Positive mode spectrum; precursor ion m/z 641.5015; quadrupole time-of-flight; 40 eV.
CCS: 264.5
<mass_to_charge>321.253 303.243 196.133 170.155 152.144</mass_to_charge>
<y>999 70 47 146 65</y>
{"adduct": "[2M+H]+", "formula": "C19H32N2O2", "fragments": "321.253 C19H33N2O2+, 303.243 C19H31N2O+, 196.133 C11H18NO2+, 170.155 C10H20NO+, 152.144 C10H18N+", "rdbe": "5", "smiles": "O=C(NCC1CC2CCC1C2)N1CCC(O)C(C2CCCC2)C1", "name": "rac-(3R,4R)-N-({bicyclo[2.2.1]heptan-2-yl}methyl)-3-cyclopentyl-4-hydroxypiperidine-1-carboxamide"}
